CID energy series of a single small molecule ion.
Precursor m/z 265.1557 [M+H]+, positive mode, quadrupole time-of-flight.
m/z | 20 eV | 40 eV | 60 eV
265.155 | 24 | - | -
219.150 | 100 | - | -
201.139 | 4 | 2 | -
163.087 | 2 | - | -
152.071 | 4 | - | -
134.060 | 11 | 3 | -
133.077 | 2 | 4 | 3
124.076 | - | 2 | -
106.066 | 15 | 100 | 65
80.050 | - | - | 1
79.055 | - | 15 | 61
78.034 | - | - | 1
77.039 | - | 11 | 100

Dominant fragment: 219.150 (C13H19N2O+) at low energy, 77.039 (C6H5+) at high energy.
What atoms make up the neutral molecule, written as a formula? C14H20N2O3. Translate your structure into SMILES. Cc1cc(C)nc(C(=O)NC(CC(C)C)C(=O)O)c1.
